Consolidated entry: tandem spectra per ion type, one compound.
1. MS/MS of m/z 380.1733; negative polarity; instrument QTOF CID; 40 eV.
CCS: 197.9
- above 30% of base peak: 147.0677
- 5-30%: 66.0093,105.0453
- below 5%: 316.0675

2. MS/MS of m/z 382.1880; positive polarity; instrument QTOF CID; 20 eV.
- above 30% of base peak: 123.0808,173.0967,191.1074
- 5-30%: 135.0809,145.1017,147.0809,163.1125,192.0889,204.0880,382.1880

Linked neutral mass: 381.1806 from 380.1733 as [M-H]-, 381.1807 from 382.1880 as [M+H]+
Which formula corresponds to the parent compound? C20H23N5O3. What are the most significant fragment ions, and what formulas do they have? from the [M-H]- precursor, 147.0677 C7H7N4-. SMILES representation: Cc1ccc(CNC(=O)c2nc3nc(C)cc(C)n3n2)c(OC2CCOC2)c1.
